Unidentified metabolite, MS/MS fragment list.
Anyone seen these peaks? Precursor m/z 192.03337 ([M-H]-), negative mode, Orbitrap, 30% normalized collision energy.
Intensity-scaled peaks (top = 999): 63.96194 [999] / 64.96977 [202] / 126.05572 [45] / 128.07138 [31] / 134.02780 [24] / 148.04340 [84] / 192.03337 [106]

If [M-H]- is correct, the neutral compound is 192.03337 + 1.0073 = 193.0406 Da.
Mass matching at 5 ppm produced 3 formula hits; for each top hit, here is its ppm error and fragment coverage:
C9H8ClN3 -0.1 ppm, 0%
C6H11NO4S -1.2 ppm, 100%
C7H4FN5O +3.4 ppm, 0%
Annotation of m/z 63.96194 as O2S- requires C6H11NO4S; C9H8ClN3 cannot supply it.
Consensus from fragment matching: C6H11NO4S (-1.2 ppm error, RDBE 2).
Explaining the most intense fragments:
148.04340 C5H10NO2S-, loss of carbon dioxide (CO2)
128.07138 C6H10NO2-, loss of sulfur dioxide (O2S)
126.05572 C6H8NO2-, loss of H2O2S
64.96977 HO2S-, loss of C6H9NO2
63.96194 O2S-, loss of C6H10NO2
Substructure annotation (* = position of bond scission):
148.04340 *CN1CCCCS1(=O)=O
128.07138 *CCCCN(*)CC(=O)O
126.05572 *CCCCN(*)CC(=O)O
Formula C6H11NO4S - structure O=C(O)CN1CCCCS1(=O)=O.
Heads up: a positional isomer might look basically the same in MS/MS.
